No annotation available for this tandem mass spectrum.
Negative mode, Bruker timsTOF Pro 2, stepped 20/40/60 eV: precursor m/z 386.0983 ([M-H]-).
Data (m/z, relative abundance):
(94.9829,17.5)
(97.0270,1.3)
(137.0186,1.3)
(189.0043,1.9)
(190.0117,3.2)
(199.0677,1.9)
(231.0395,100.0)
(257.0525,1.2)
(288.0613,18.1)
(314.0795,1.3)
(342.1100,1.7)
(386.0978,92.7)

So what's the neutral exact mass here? 387.1053
Which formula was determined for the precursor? C19H17FN3O3S-
Which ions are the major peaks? 288.0613 C14H11FN3OS-; 231.0395 C12H8FN2S-
m/z 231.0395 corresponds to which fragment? C12H8FN2S-
Proposed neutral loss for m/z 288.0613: C5H6O2
Proposed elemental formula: C19H18FN3O3S
What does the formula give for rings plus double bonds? 12
Which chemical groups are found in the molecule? carboxylic acid, amide, benzene ring, thiophene, pyrazole, aryl fluoride
Structure, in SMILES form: Cc1nn(-c2ccc(F)cc2)c2sc(C(=O)N(C)C3CC(C(=O)O)C3)cc12
